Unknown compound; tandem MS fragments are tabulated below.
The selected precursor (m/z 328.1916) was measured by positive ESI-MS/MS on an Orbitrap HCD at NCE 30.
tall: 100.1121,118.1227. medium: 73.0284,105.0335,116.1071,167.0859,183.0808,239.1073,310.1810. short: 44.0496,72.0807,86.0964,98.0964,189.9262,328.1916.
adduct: [M+H]+
formula: C20H25NO3
name: Benactyzine
smiles: CCN(CC)CCOC(=O)C(O)(c1ccccc1)c1ccccc1
